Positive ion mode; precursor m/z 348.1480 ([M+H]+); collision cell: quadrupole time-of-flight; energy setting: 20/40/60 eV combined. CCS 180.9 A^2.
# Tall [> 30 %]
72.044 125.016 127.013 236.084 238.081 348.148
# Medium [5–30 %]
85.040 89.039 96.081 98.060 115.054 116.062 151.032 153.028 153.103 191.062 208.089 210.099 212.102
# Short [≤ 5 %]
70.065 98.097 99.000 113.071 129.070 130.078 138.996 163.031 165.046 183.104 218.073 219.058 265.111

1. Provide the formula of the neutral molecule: C18H22ClN3O2
2. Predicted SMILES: Cc1noc(C)c1NC(=O)N1CCCCCC1c1ccc(Cl)cc1
